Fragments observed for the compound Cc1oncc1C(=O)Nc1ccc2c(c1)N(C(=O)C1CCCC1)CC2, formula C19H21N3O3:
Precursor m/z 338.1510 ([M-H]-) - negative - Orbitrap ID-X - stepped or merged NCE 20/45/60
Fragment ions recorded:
strong [>30%]	82.0292 [C4H4NO-] 338.1510 [C19H20N3O3-]
medium [5-30%]	133.0764 [C8H9N2-] 229.1338 [C14H17N2O-]
weak [<5%]	65.9979 [C3NO-]
